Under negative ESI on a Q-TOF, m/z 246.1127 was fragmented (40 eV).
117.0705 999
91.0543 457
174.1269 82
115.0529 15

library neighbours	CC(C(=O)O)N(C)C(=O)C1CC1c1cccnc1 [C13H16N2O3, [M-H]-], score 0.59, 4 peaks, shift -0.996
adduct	[M-H]-
formula	C14H17NO3
smiles	O=C(O)C(=O)N1CCC(Cc2ccccc2)CC1
